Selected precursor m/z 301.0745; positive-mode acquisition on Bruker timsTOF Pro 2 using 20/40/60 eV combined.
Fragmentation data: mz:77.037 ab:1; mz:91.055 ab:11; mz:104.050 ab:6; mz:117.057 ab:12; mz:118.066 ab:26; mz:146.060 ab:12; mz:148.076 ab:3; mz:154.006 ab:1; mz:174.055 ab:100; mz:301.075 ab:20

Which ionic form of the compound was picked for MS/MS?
[M+H]+
Assigned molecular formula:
C16H13ClN2O2
What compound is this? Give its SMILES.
O=C1CCc2cc(C(=O)Nc3ccc(Cl)cc3)ccc2N1
